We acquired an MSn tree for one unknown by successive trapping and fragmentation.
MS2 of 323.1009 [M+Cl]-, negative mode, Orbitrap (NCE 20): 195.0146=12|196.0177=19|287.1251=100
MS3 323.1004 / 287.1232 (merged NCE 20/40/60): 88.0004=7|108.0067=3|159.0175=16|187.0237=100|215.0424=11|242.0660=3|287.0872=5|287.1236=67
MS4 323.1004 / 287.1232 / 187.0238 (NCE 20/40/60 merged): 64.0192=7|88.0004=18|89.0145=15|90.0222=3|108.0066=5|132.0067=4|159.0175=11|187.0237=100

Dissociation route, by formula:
C11H15ClF3N6-, minus ClH gives C11H14F3N6-, minus C5H12N2 gives C6H2F3N4-
What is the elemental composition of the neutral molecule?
C11H15F3N6
Structure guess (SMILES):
CCN(C)CCNc1ccc2nnc(C(F)(F)F)n2n1
